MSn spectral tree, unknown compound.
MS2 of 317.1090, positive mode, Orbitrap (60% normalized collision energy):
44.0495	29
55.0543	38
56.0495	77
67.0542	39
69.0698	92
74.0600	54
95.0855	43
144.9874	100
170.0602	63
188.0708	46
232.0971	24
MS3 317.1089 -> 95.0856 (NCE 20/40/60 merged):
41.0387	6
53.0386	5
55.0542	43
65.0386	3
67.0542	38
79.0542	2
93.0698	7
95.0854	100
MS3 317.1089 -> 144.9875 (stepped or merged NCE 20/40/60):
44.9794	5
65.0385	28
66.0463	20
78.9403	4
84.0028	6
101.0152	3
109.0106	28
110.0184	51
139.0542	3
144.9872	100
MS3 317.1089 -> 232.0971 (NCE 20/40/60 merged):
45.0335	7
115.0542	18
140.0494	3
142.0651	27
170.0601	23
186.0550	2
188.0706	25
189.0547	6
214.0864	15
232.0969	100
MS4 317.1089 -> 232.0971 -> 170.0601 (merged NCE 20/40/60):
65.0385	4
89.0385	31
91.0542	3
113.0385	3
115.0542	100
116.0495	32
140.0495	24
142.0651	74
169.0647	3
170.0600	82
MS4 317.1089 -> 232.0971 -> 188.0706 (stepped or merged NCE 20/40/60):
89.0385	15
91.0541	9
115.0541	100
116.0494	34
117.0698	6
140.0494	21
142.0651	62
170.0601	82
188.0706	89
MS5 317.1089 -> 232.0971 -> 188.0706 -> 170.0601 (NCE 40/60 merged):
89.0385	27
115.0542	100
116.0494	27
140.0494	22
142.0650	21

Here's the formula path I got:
C14H22ClN2O2S+ -(C7H11ClN2O2S)-> C7H11+
C14H22ClN2O2S+ -(C8H16N2O2)-> C6H6ClS+
Adduct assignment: [M+H]+. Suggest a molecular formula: C14H21ClN2O2S. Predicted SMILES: C1C(NC(=O)NCCc2ccc(Cl)s2)CCOC1(C)C.
